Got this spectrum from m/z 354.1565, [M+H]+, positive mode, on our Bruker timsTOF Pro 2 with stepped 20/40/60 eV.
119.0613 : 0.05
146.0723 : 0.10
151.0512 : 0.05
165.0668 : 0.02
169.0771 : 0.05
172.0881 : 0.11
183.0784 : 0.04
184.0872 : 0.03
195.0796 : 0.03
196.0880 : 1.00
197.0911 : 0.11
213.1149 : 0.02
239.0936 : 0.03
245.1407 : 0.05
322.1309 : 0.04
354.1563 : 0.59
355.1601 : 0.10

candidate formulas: C18H19N5O3 (+1.2 ppm), C14H25ClFN3O4 (-7.2 ppm), C8H22F3N7O3S (+10.0 ppm); 53 CHNOPSFCl formulas within 10 ppm
formula: C18H19N5O3
precursor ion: C18H20N5O3+
fragments: 196.0880 C12H10N3+; 172.0881 C10H10N3+; 146.0723 C8H8N3+
smiles: c1(-c2c[nH]c(C3CC(OC)CN3C(=O)Cc3ccon3)n2)cccnc1
